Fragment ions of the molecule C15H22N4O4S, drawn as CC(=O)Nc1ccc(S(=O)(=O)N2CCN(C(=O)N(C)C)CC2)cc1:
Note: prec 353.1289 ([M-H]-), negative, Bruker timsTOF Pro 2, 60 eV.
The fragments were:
strong (>30%): 118.030 133.053
medium (5-30%): 91.042 134.025
weak (<5%): 149.049
CCS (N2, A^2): 187.3
